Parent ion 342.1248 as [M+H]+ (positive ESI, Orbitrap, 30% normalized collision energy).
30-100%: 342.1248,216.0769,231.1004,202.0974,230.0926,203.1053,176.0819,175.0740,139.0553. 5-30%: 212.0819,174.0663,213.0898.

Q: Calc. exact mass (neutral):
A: 341.1176
Q: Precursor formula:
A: C18H17FN3O3+
Q: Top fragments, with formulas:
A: 230.0926 C12H12N3O2+; 216.0769 C11H10N3O2+; 202.0974 C11H12N3O+
Q: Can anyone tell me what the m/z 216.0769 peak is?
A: C11H10N3O2+
Q: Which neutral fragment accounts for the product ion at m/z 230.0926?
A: C6H5FO
Q: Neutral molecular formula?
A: C18H16FN3O3
Q: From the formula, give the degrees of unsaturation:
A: 12
Q: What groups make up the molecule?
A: amide; benzene ring; pyridine; pyrimidine; aryl fluoride
Q: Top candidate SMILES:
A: Cc1nc2ccccn2c(=O)c1NC(=O)C(C)Oc1ccccc1F
